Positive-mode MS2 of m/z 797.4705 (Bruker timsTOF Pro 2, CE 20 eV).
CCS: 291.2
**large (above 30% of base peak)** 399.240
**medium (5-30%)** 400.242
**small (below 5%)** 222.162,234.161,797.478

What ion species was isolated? [2M+H]+. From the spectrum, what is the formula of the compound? C22H30N4O3. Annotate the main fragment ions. 399.240 C22H31N4O3+, 234.161 C13H20N3O+. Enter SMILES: COCc1ccc(C(=O)NCC2CC(=O)N(C(C)(C)C)C2c2cnn(C)c2)cc1.
